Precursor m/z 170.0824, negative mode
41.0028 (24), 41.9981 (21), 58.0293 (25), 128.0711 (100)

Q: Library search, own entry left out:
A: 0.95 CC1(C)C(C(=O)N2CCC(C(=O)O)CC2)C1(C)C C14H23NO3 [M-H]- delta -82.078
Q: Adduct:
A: [M-H]-
Q: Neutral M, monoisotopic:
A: 171.0895
Q: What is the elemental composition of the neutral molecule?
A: C8H13NO3
Q: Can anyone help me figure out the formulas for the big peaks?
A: 128.0711 C6H10NO2-, 58.0293 C2H4NO-, 41.9981 CNO-, 41.0028 C2HO-
Q: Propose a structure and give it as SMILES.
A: CC(=O)NC1(C(=O)O)CCCC1
Q: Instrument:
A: Orbitrap ID-X
Q: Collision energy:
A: NCE 60%
